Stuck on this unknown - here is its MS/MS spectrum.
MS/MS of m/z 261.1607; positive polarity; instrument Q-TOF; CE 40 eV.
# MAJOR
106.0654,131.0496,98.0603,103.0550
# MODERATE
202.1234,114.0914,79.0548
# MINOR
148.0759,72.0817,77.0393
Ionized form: [M+H]+. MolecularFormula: C15H20N2O2. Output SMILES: CC(=O)NC(CC(=O)N1CCCC1)c1ccccc1.
